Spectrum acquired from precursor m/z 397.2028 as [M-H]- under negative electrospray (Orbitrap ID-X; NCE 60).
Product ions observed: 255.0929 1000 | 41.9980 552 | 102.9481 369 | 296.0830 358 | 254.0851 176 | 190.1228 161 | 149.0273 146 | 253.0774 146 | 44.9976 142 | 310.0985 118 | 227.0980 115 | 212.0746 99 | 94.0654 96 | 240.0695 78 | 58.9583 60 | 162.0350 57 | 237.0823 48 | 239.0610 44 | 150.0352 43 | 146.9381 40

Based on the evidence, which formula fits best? C22H27FN4O2. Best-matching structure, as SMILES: c12ccc(F)cc1C(=Cc1[nH]c(C)c(C(=O)NCCN(CC)CC)c1C)C(=O)N2. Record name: Sunitinib.
